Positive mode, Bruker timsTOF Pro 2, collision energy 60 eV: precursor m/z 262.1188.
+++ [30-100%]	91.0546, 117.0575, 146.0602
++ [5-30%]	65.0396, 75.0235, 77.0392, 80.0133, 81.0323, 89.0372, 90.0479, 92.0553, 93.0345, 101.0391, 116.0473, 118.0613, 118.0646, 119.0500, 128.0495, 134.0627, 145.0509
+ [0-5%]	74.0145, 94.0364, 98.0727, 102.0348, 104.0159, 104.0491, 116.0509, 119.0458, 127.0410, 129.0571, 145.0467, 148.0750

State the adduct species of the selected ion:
[M+H]+
Mass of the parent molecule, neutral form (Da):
261.1113
What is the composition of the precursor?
C13H16N3O3+
List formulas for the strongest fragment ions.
119.0500 C8H7O+; 101.0391 C8H5+; 93.0345 C6H5O+; 91.0546 C7H7+; 90.0479 C7H6+; 77.0392 C6H5+; 75.0235 C6H3+; 65.0396 C5H5+
m/z 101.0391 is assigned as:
C8H5+
For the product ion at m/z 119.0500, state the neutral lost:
C5H9N3O2
Substructure-indicative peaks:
77.0392 = phenyl
From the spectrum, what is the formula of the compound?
C13H15N3O3
IHD?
8
Which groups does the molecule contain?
carboxylic acid, benzene ring
Which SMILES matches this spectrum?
Cc1c(C(=O)O)nnn1-c1ccc(OC(C)C)cc1
